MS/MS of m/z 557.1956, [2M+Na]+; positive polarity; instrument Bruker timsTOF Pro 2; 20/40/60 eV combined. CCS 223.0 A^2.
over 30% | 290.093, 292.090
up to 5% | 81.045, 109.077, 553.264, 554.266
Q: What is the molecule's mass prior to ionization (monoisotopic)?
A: 267.1026
Q: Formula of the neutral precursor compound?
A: C14H18ClNO2
